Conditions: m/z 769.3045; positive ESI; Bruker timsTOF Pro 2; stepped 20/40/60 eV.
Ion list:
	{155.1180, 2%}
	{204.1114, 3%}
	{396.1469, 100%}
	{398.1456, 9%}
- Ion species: [2M+Na]+
- Candidate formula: C18H23N5O2S
- How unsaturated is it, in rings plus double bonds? 10
- Assigned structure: Cc1ccc(NC(=O)c2nnc(CN3CCCC3C(=O)N(C)C)s2)cc1
